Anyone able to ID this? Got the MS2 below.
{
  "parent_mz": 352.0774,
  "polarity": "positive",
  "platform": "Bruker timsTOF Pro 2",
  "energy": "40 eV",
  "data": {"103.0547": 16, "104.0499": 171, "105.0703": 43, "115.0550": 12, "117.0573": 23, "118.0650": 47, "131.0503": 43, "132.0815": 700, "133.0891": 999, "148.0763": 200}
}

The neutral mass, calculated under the [M+H]+ assumption, is 352.0774 - 1.0073 = 351.0701 Da.
Mass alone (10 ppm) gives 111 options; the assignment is C17H18ClNO3S, error +1.5 ppm, RDBE 9.
Consistent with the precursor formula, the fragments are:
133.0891 C9H11N+, loss of C8H8ClO3S
132.0815 C9H10N+, loss of C8H9ClO3S
118.0650 C8H8N+, loss of C9H11ClO3S
105.0703 C8H9+, loss of C9H10ClNO3S
104.0499 C7H6N+, loss of C10H13ClO3S
Structural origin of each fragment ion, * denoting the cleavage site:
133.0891 *N1CCCc2ccccc21
132.0815 *N1CCCc2ccccc21
105.0703 *CCc1ccccc1*
This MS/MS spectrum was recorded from COc1cc(C)c(Cl)cc1S(=O)(=O)N1CCCc2ccccc21, which has the formula C17H18ClNO3S.
